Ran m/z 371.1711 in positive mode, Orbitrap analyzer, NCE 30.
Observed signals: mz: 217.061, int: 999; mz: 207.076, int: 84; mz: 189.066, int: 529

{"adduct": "[M+H]+", "formula": "C19H22N4O4", "groups": "amide; methoxy; benzene ring; piperazine; pyrimidine", "smiles": "COc1ccc2c(=O)n(CC(=O)N3CCN(C(=O)C4CC4)CC3)cnc2c1"}
